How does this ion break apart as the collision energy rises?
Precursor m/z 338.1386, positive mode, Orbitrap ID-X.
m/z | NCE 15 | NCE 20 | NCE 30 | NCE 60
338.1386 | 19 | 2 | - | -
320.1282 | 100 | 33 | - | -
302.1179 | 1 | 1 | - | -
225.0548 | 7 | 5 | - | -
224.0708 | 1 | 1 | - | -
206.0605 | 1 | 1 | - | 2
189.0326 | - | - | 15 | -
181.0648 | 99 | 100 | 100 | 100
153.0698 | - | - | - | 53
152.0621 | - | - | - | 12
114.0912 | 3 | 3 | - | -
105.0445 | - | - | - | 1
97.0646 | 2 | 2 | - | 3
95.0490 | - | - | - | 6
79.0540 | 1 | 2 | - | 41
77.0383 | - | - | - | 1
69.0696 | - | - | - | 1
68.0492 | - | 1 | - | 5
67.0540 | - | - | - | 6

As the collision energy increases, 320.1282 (C20H18NO3+) gives way to 181.0648 (C13H9O+) as the dominant ion.
ADDUCT	[M+H]+
FORMULA	C20H19NO4
SMILES	O=C(O)c1ccccc1-c1ccccc1C(=O)NC1CC2CCC1O2
